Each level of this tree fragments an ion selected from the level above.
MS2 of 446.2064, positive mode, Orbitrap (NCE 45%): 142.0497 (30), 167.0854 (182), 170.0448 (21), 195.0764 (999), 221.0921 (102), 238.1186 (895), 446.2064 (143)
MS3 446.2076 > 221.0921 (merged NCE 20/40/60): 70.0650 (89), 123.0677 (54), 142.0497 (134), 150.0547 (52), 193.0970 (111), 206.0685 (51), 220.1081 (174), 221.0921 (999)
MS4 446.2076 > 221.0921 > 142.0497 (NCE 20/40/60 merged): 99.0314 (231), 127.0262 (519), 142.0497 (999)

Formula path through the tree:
C26H28N3O4+ -(C15H15NO)-> C11H13N2O3+
{"adduct": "[M+H]+", "formula": "C26H27N3O4", "smiles": "COc1cn2c(cc1=O)C(=O)N(CCNC(=O)CC(c1ccccc1)c1ccccc1)CC2"}
